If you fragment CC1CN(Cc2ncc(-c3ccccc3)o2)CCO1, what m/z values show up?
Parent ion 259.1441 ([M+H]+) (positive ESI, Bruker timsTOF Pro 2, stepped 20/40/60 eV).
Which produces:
strong (>30%): 103.0544 114.0916 [C6H12NO+] 158.0608 [C10H8NO+]
medium (5-30%): 77.0386 [C6H5+] 84.0810 [C5H10N+] 105.0336 259.1448 [C15H19N2O2+]
weak (<5%): 70.0653 [C4H8N+] 96.0807 [C6H10N+] 99.0677 [C5H9NO+]
CCS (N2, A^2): 163.4
